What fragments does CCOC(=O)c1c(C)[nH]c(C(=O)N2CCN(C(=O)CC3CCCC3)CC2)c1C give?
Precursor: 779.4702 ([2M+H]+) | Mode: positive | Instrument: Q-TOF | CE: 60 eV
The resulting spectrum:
strong (>30%): 194.0816 [C10H12NO3+]
medium (5-30%): 197.1665 [C11H21N2O+] 87.0911 [C4H11N2+] 113.0708 [C5H9N2O+] 280.1684
weak (<5%): 166.0515 [C8H8NO3+] 83.0841 [C6H11+]
Ion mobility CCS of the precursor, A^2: 279.6
